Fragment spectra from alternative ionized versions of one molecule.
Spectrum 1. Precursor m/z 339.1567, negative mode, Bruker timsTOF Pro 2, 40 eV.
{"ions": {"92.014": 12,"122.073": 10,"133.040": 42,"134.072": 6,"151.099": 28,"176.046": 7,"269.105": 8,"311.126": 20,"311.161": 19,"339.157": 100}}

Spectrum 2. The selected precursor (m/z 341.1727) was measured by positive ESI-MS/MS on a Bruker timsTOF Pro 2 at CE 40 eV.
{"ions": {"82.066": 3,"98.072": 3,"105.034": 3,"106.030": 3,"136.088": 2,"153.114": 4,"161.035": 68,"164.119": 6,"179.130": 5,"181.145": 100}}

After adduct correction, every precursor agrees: 340.1640 from 339.1567 as [M-H]-; 340.1654 from 341.1727 as [M+H]+.
formula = C17H20N6O2
fragments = from the [M+H]+ precursor, 181.145 C9H17N4+, 179.130 C9H15N4+, 164.119 C9H14N3+, 161.035 C8H5N2O2+, 153.114 C7H13N4+
smiles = CCn1cnnc1C1CCN(C(=O)c2cc(-c3ccco3)[nH]n2)CC1
name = 4-(4-ethyl-4H-1,2,4-triazol-3-yl)-1-[5-(furan-2-yl)-1H-pyrazole-3-carbonyl]piperidine
